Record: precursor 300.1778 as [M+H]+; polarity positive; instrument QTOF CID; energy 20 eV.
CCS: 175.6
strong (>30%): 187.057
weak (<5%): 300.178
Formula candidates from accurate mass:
C11H21N7O3 (-0.2 ppm), C16H23F2NO2 (+2.8 ppm), C15H25NO5 (-9.2 ppm); 17 CHNOPSFCl formulas within 10 ppm
What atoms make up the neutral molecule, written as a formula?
C16H23F2NO2
Tentative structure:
COc1ccc(CNCC2CCCCC2)cc1OC(F)F
